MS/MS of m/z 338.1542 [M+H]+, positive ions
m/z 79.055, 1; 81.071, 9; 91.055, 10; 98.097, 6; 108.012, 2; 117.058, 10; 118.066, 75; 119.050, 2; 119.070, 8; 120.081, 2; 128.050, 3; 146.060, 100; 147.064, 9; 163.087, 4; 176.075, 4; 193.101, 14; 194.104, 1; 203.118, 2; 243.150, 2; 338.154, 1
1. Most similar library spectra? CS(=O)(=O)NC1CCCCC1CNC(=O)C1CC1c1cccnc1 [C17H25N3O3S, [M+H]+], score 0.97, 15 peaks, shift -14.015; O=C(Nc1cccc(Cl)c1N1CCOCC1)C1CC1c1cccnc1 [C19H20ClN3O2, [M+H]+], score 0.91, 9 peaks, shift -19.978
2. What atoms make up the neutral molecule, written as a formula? C16H23N3O3S
3. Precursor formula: C16H24N3O3S+
4. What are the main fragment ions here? 146.060 C9H8NO+; 118.066 C8H8N+; 117.058 C8H7N+; 91.055 C7H7+; 81.071 C6H9+
5. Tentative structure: CS(=O)(=O)NC1CCCC1CNC(=O)C1CC1c1cccnc1
6. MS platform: Bruker timsTOF Pro 2
7. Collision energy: 40 eV
